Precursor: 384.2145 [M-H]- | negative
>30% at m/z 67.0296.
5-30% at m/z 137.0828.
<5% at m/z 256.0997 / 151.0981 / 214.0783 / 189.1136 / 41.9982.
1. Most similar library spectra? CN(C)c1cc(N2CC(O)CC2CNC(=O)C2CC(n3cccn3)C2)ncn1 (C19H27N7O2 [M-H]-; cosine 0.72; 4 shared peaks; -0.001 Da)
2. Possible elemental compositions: C15H32FN3O7 (-1.7 ppm), C19H27N7O2 (-2.2 ppm), C27H28FN (+3.1 ppm), C14H30F3N7S (-4.6 ppm), C19H32FN3O2S (+4.8 ppm); 26 CHNOPSFCl formulas within 5 ppm
3. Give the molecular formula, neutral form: C19H27N7O2
4. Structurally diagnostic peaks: 41.9982 = cyanate
5. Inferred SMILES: CN(C)c1cc(N2CC(O)CC2CNC(=O)C2CC(n3ccnc3)C2)ncn1
6. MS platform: Orbitrap ID-X
7. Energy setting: 60% (normalized)
